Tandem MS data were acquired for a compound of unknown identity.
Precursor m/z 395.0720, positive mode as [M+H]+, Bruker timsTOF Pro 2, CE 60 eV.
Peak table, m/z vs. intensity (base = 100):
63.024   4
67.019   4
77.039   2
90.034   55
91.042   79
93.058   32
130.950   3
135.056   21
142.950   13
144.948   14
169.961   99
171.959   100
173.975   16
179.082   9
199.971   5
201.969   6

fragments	199.971 C7H7BrNO+; 179.082 C9H11N2O2+; 169.961 C6H5BrN+; 135.056 C7H7N2O+; 93.058 C6H7N+; 91.042 C6H5N+; 90.034 C6H4N+
formula	C16H19BrN4O3
groups	amide, methoxy, pyridine, pyrazole, aryl bromide
smiles	Brc1cnc(OC)c(CNC(=O)c2n[nH]c3c2CC(C)OC3C)c1
